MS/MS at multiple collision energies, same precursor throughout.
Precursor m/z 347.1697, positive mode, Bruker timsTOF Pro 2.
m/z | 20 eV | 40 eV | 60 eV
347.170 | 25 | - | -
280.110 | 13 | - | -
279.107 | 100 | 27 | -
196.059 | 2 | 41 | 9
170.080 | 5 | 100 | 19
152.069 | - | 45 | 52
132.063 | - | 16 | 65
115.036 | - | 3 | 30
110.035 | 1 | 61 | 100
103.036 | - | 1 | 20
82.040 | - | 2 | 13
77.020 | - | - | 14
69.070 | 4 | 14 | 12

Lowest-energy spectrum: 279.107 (C10H14F3N4O2+) on top. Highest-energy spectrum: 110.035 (C4H4N3O+) on top.
{"adduct": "[M+H]+", "fragments": "279.107 C10H14F3N4O2+; 196.059 C7H9F3NO2+; 170.080 C6H11F3NO+; 152.069 C6H9F3N+; 132.063 C6H8F2N+; 115.036 C6H5F2+; 110.035 C4H4N3O+; 103.036 C5H5F2+", "formula": "C15H21F3N4O2", "smiles": "N1(C(=O)Nc2cnn(C(C)C3CC3)c2)CCC(O)(C(F)(F)F)CC1"}
